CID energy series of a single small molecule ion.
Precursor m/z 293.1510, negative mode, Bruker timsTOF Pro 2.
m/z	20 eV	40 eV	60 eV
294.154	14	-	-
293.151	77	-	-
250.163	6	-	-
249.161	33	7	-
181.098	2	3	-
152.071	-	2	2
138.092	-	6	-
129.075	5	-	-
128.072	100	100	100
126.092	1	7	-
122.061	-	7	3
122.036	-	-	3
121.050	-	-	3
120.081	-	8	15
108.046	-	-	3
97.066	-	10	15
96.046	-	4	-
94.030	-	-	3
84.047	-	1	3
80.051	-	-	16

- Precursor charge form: [M-H]-
- List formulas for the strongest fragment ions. 249.161 C14H21N2O2-; 128.072 C6H10NO2-; 120.081 C8H10N-; 97.066 C6H9O-; 80.051 C5H6N-
- Formula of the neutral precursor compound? C15H22N2O4
- Report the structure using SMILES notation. Cc1noc(C)c1C(C)CC(=O)N1CCCC(C(=O)O)C1
